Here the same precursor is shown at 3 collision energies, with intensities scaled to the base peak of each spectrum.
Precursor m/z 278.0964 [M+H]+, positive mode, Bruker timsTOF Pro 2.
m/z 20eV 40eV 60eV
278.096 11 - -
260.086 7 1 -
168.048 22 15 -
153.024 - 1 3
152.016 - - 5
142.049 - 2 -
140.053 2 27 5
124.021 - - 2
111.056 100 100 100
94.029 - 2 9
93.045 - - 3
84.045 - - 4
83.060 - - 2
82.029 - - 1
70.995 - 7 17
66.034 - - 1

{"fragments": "168.048 C8H10NOS+, 140.053 C7H10NS+, 111.056 C5H7N2O+", "formula": "C13H15N3O2S", "smiles": "CC(C)c1nc(CC(=O)Nc2cnccc2O)cs1", "name": "N-(4-hydroxypyridin-3-yl)-2-[2-(propan-2-yl)-1,3-thiazol-4-yl]acetamide"}
